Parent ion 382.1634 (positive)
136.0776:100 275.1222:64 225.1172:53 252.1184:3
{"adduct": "[M+H]+", "formula": "C18H19N7O3", "fragments": "136.0776 C8H10NO+", "groups": "amide; imide; urea; piperidine; pyrimidine", "smiles": "O=C1CC(C(=O)N2CCC(c3nccc(-c4cncnc4)n3)CC2)NC(=O)N1", "instrument": "Bruker timsTOF Pro 2", "collision_energy": "60 eV", "ccs": "262.1"}
